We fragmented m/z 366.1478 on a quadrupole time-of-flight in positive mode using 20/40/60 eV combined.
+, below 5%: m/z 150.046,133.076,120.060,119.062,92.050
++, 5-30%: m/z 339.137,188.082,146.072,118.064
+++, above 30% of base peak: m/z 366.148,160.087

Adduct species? [M+H]+
So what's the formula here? C18H16FN7O
Parent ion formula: C18H17FN7O+
Assign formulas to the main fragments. 188.082 C10H10N3O+; 160.087 C9H10N3+; 146.072 C8H8N3+; 92.050 C6H6N+
Structure, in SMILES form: Cc1cc(C(=O)Nc2ccc(-n3cncn3)c(F)c2)c2c(C)nn(C)c2n1
